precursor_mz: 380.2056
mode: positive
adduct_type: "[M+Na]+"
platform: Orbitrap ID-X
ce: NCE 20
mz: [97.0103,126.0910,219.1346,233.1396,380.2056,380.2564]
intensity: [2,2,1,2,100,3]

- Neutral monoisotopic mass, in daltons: 357.2165
- Which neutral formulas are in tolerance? C19H27N5O2 (-0.3 ppm), C13H33Cl2N7 (-3.0 ppm), C17H32N3O3P (-4.9 ppm); 15 CHNOPSFCl formulas within 5 ppm
- What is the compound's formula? C19H27N5O2
- Write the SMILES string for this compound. O(CC1CCN(C(=O)C(C)n2cccn2)C1)c1ccc(C(C)(C)C)nn1
